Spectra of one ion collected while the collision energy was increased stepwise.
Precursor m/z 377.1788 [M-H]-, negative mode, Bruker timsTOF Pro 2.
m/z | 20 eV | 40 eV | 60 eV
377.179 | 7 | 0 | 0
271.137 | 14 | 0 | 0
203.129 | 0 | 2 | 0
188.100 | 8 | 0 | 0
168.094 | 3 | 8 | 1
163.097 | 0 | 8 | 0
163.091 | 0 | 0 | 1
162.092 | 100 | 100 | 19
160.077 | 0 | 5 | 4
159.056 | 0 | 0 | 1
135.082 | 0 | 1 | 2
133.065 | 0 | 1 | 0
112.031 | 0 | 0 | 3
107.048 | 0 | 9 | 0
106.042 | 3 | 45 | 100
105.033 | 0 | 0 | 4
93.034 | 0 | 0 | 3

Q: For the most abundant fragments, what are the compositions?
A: 271.137 C12H17F2N4O-, 162.092 C10H12NO-
Q: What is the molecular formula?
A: C19H24F2N4O2
Q: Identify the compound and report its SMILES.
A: C(=O)(Nc1cnn(CC(C)C)c1C(F)F)N1Cc2ccccc2OC(C)C1
